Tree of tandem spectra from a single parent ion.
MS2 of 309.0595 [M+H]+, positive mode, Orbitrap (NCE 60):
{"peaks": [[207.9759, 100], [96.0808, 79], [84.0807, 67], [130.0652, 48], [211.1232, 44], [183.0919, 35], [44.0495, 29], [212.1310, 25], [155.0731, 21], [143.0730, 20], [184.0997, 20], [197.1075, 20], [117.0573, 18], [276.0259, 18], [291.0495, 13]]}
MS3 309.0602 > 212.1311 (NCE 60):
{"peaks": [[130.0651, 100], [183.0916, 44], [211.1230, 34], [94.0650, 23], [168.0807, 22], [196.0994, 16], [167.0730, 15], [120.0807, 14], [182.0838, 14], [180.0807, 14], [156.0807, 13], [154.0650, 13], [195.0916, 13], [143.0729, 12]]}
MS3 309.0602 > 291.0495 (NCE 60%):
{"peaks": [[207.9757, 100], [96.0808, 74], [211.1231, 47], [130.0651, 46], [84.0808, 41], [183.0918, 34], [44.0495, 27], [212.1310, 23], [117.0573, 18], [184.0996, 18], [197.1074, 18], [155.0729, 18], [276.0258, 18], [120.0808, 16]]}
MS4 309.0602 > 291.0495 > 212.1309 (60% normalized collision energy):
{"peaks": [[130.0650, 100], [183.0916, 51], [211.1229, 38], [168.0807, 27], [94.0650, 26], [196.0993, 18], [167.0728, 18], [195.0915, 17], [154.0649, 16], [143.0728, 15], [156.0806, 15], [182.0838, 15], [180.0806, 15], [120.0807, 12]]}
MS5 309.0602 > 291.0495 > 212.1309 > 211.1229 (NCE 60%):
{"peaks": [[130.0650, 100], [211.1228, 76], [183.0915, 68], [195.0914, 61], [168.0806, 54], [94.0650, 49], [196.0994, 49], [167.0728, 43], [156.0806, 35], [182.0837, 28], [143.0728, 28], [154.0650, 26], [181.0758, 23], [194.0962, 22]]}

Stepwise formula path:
C14H18BrN2O+ -(BrH2O)-> C14H16N2+
C14H18BrN2O+ -(H2O)-> C14H16BrN2+ -(Br)-> C14H16N2+ -(H)-> C14H15N2+
Formula	C14H17BrN2O
Smiles	CN1CCCC1C(O)c1c[nH]c2ccc(Br)cc12
